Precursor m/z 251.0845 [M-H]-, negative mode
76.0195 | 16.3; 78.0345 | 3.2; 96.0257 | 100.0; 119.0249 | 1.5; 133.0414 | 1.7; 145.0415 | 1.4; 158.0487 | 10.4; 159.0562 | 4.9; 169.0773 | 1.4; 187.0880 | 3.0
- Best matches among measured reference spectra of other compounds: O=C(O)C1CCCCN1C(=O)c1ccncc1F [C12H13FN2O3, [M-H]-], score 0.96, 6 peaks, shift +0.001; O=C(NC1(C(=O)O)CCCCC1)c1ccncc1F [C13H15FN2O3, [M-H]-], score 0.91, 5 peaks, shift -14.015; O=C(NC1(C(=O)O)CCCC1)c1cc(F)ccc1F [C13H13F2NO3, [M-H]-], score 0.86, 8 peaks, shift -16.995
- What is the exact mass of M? 252.0910
- Chemical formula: C12H13FN2O3
- Which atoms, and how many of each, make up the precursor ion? C12H12FN2O3-
- Neutral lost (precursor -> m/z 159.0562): C3H5FO2
- Name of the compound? 1-(3-fluoropyridine-4-amido)cyclopentane-1-carboxylic acid
- Putative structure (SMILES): O=C(NC1(C(=O)O)CCCC1)c1ccncc1F
- Which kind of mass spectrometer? Bruker timsTOF Pro 2
- Which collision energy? 40 eV
